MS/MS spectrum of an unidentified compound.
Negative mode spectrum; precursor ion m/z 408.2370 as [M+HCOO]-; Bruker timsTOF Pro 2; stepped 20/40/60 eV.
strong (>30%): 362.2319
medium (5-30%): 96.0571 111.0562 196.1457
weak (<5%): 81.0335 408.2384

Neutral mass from [M+HCOO]-: 408.2370 - 44.9982 = 363.2388 Da.
Mass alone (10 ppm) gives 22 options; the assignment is C17H29N7O2, error +1.4 ppm, RDBE 7.
Annotated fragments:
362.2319 C17H28N7O2-, loss of formic acid from the adduct (CH2O2)
196.1457 C10H18N3O-, loss of C8H12N4O3
111.0562 C5H7N2O-, loss of C13H23N5O3
96.0571 C4H6N3-, loss of C14H24N4O4
Fragment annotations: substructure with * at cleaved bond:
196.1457 *N1CCN(C(=O)N2CCCCC2)CC1
96.0571 *n1cnnc1CC
Conclusion: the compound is CCc1nncn1CCNC(=O)N1CCN(C(=O)N2CCCCC2)CC1, formula C17H29N7O2.
